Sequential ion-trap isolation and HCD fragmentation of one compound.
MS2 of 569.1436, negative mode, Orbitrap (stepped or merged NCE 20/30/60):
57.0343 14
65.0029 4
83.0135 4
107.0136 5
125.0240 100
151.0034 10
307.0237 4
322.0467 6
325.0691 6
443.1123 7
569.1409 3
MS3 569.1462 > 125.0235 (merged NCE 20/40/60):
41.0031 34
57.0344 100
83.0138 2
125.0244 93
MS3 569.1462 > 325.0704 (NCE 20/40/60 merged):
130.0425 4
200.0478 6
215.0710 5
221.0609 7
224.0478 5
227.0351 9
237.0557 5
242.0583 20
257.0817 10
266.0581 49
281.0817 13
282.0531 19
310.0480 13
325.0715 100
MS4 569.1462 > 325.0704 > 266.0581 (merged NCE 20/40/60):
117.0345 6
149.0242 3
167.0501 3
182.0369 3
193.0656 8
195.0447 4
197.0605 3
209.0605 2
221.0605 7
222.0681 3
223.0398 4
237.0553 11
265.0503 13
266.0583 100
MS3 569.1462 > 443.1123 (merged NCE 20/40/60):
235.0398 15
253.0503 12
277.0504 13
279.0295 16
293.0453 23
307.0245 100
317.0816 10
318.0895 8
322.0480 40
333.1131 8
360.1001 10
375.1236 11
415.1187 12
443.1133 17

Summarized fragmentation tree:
C32H25O10- -(C26H20O7)-> C6H5O3-
C32H25O10- -(C14H12O4)-> C18H13O6- -(C2H3O2)-> C16H10O4-
C32H25O10- -(C6H6O3)-> C26H19O7-
ADDUCT	[M-H]-
FORMULA	C32H26O10
CLASS	Biflavonoids and polyflavonoids
NP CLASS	Shikimates and Phenylpropanoids; Flavonoids; Flavanones
NAME	(-)-CHAMAEJASMENIN B
SMILES	COc1ccc(C2Oc3cc(O)cc(O)c3C(=O)C2C2C(=O)c3c(O)cc(O)cc3OC2c2ccc(OC)cc2)cc1
REPORTED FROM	Stellera chamaejasme, Wikstroemia sikokiana, among others
